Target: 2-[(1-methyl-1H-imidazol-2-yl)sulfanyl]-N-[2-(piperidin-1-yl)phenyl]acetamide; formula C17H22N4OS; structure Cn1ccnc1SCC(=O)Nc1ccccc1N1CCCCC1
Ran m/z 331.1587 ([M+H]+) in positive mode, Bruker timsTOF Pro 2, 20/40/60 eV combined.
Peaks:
S (above 30% of base peak): 127.0327	155.0276	217.1340
M (5-30%): 95.0605	113.0170	119.0606	133.0763	147.0554	161.0714	177.1389	189.1391	331.1591
Ion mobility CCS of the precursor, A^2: 176.1
